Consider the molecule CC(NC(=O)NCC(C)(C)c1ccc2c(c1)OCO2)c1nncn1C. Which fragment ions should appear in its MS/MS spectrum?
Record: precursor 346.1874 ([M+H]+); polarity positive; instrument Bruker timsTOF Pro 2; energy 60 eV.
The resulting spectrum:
84.0560 100 C3H6N3+
110.0720 57 C5H8N3+
135.0449 8
153.0779 4 C6H9N4O+
69.0449 3 C3H5N2+
82.0405 2 C3H4N3+
85.0526 2
